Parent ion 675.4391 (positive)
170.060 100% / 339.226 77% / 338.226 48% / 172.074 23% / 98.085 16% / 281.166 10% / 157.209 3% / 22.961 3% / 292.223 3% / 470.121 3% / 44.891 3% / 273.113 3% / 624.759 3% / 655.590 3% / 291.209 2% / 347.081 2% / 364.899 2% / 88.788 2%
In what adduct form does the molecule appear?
[2M+H]+
Exact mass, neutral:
337.2154
Give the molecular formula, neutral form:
C21H27N3O
Anyone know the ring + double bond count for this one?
10
Annotation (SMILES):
Cc1nc2ccccc2cc1C(=O)N1CCCN(C2CCCC2)CC1
Instrument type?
Bruker timsTOF Pro 2
Which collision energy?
60 eV
Collision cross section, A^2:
263.2
